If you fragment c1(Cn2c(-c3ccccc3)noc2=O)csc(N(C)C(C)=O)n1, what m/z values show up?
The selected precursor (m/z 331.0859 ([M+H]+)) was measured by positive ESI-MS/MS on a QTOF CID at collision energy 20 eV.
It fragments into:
331.087:248[C15H15N4O3S+] 289.076:430[C13H13N4O2S+] 169.044:999[C7H9N2OS+] 128.017:46 127.034:199[C5H7N2S+]
Ion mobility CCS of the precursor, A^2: 173.4
